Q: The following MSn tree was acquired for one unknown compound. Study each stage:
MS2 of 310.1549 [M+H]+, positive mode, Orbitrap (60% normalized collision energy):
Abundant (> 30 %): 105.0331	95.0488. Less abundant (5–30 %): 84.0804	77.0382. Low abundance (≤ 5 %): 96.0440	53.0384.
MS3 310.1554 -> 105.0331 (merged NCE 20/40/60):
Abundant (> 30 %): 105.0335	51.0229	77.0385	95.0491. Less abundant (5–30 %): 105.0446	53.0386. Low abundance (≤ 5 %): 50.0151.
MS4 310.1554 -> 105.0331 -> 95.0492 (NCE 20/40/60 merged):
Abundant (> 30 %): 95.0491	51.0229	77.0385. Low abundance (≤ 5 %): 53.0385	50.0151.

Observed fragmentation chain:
C18H20N3O2+ -(C11H15N3O)-> C7H5O+
1. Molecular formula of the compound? C18H19N3O2
2. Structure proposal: O=C(NC1CCCN(C(=O)c2ccccc2)C1)c1ccccn1
